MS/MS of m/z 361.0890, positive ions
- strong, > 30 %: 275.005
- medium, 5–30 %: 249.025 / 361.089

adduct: [M+H]+
formula: C17H17ClN4OS
precursor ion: C17H18ClN4OS+
smiles: c12cc(C(=O)N3CCC(N)C3)sc1n(-c1ccccc1Cl)nc2C
instrument: Bruker timsTOF Pro 2
collision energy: 20 eV
ccs: 187.6
